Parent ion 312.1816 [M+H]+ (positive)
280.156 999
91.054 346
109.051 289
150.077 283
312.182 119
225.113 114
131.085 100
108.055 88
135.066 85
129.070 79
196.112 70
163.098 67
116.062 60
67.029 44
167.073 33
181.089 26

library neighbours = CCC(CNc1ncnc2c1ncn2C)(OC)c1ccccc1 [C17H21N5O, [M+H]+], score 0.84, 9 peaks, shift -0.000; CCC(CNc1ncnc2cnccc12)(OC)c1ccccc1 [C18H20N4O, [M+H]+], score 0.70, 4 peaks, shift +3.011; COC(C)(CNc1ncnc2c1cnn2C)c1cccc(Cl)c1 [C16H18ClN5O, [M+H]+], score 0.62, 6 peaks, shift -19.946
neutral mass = 311.1746
formula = C17H21N5O
fragments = 280.156 C16H18N5+, 150.077 C6H8N5+, 135.066 C6H7N4+, 131.085 C10H11+, 129.070 C10H9+, 116.062 C9H8+, 91.054 C7H7+
neutral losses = CH4O (methanol) to 280.156
groups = methoxy; benzene ring; pyrimidine
smiles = n1c(C)cc(NCC(CC)(OC)c2ccccc2)n2ncnc12
instrument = Orbitrap ID-X
collision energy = merged NCE 20/30/60
